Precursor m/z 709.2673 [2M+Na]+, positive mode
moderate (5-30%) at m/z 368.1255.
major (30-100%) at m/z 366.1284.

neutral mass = 343.1388
formula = C15H25N3O2S2
instrument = Bruker timsTOF Pro 2
collision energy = 20/40/60 eV combined
ccs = 243.8
